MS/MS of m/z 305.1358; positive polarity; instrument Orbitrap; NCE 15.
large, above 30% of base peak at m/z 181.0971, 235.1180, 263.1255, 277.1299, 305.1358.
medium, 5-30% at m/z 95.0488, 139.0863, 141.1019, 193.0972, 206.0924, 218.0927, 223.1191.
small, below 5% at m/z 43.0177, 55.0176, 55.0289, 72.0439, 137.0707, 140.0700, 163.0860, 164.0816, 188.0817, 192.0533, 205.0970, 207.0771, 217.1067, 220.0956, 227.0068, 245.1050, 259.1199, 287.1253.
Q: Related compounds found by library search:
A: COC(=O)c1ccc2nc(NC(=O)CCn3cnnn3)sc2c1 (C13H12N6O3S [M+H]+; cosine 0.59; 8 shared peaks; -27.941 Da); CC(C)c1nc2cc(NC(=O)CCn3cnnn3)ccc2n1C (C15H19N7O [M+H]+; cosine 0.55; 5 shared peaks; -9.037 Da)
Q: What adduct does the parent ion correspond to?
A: [M+H]+
Q: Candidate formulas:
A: C13H16N6O3 (+0.4 ppm), C10H17FN6O4 (-3.3 ppm), C18H18F2O2 (+3.4 ppm); 21 CHNOPSFCl formulas within 5 ppm
Q: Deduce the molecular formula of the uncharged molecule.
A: C13H16N6O3
Q: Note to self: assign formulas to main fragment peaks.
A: 263.1255 C11H15N6O2+, 193.0972 C10H13N2O2+, 181.0971 C9H13N2O2+
Q: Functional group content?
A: amide, methoxy, benzene ring
Q: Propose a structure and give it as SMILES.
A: COc1ccc(NC(C)=O)cc1NC(=O)CCn1cnnn1
